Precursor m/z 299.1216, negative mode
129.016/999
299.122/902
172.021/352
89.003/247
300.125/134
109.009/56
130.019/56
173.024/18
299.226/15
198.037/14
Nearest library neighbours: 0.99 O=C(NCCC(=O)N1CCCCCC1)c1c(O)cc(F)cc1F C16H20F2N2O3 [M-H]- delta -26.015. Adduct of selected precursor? [M-H]-. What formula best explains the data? C14H18F2N2O3. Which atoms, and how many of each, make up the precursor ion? C14H17F2N2O3-. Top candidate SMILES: CC(C)NC(=O)CC(C)NC(=O)c1c(O)cc(F)cc1F. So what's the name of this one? 3-[(2,4-difluoro-6-hydroxyphenyl)formamido]-N-(propan-2-yl)butanamide. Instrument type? Bruker timsTOF Pro 2. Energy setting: 20/40/60 eV combined. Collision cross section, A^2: 164.8.
